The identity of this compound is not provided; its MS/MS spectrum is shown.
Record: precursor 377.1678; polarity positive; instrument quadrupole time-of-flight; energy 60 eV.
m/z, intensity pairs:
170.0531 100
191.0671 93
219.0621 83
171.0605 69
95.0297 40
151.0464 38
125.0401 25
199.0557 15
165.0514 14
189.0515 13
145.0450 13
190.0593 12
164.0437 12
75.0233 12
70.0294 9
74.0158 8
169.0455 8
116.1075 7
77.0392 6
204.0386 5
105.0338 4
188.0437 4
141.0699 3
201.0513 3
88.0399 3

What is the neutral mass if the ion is [M+H]+? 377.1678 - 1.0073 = 376.1605 Da.
Mass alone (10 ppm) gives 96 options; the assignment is C20H22F2N2O3, error +1.8 ppm, RDBE 10.
Formulas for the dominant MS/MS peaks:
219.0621 C13H9F2O+, loss of C7H14N2O2
191.0671 C12H9F2+, loss of C8H14N2O3
171.0605 C12H8F+, loss of C8H15FN2O3
170.0531 C12H7F+, loss of C8H16FN2O3
95.0297 C6H4F+, loss of C14H19FN2O3
Give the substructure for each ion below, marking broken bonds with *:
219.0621 *Cc1ccc(Oc2ccccc2F)c(F)c1
95.0297 *c1ccccc1F
Spectrum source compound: CCC1COCCN1C(=O)NCc1ccc(Oc2ccccc2F)c(F)c1, C20H22F2N2O3.
